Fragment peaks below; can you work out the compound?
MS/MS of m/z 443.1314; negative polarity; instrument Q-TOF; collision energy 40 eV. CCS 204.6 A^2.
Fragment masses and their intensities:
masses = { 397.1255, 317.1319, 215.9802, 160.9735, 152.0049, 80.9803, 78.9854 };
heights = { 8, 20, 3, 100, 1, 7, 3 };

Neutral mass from [M+HCOO]-: 443.1314 - 44.9982 = 398.1332 Da.
formula_candidates=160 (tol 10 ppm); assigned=C18H26N2O4S2; error=-0.5 ppm; rdbe=7
How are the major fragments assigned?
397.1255 C18H25N2O4S2-, loss of formic acid from the adduct (CH2O2)
317.1319 C17H21N2O2S-, loss of C2H6O4S
160.9735 C5H5O2S2-, loss of C14H22N2O4
80.9803 C4HS-, loss of C15H26N2O6S
Annotation: CS(=O)(=O)c1ccc(CNC(=O)N2CC3(CCC3)C2C2CCOCC2)s1, C18H26N2O4S2
FYI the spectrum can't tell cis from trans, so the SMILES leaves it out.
